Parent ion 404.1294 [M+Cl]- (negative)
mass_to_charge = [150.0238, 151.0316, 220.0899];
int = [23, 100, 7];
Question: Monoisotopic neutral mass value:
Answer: 369.1601
Question: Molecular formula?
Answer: C19H20FN5O2
Question: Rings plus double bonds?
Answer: 12
Question: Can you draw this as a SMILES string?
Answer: c1cc(F)c2nc(NC3CCN(C(=O)c4n[nH]c5c4CCCC5)C3)oc2c1
Question: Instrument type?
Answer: Orbitrap ID-X
Question: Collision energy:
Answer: NCE 60
